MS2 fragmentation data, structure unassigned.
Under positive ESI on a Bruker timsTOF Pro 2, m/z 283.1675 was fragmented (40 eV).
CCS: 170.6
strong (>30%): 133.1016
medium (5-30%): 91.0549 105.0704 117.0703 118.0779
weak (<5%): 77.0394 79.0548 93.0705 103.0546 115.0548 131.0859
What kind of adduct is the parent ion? [M+H]+. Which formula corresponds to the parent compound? C15H18N6. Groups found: aniline nitrogen; benzene ring; imidazole; pyrimidine. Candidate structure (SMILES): CC(C)c1cccc(Cn2cnc3c(N)nc(N)nc32)c1.
